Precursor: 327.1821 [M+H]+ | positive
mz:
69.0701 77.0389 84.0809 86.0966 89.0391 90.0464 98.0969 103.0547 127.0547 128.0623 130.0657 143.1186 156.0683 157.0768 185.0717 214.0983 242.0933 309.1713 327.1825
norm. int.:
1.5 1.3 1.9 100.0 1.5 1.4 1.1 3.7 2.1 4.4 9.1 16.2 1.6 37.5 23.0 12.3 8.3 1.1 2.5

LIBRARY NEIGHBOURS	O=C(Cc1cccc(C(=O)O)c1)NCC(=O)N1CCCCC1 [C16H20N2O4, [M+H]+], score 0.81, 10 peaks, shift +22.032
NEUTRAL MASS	326.1743
CANDIDATE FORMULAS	C11H22N10S (-0.4 ppm), C18H22N4O2 (+1.7 ppm), C14H28ClFN2O3 (-7.4 ppm); 34 CHNOPSFCl formulas within 10 ppm
FORMULA	C18H22N4O2
PRECURSOR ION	C18H23N4O2+
SMILES	O=C(Cc1ccc(-n2cccn2)cc1)NCC(=O)N1CCCCC1
NAME	N-[2-oxo-2-(piperidin-1-yl)ethyl]-2-[4-(1H-pyrazol-1-yl)phenyl]acetamide
INSTRUMENT	Bruker timsTOF Pro 2
COLLISION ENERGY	stepped 20/40/60 eV
CCS	182.1
